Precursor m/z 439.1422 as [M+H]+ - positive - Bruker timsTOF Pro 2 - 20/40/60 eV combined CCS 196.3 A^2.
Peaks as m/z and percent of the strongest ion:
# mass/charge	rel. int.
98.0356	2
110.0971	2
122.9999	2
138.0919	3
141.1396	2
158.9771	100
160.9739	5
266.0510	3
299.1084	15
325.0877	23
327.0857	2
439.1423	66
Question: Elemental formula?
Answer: C19H24Cl2N6O2
Question: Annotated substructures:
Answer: tertiary amine, urea, benzene ring, piperidine, pyrrolidine, aryl chloride
Question: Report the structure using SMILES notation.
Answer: Clc1ccc(CN2CCC3(CCCN(C(=O)NCc4n[nH]c(=O)[nH]4)C3)C2)cc1Cl
